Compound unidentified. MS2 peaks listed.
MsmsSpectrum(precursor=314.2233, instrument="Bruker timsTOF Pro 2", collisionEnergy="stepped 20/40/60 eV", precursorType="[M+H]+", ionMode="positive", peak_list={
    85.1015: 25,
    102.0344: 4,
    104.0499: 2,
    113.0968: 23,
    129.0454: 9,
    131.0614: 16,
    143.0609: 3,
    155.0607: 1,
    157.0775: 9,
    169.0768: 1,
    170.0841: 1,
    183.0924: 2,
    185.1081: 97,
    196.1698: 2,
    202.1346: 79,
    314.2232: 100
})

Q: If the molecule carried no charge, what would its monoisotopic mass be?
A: 313.2154
Q: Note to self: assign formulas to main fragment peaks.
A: 202.1346 C12H16N3+, 185.1081 C12H13N2+, 157.0775 C10H9N2+, 131.0614 C8H7N2+, 129.0454 C8H5N2+, 113.0968 C7H13O+, 102.0344 C7H4N+, 85.1015 C6H13+
Q: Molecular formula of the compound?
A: C19H27N3O
Q: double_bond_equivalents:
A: 8
Q: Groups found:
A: amide; aniline nitrogen; nitrile; benzene ring; piperidine
Q: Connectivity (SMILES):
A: CCC(CC)CC(=O)NC1CCN(c2ccc(C#N)cc2)CC1
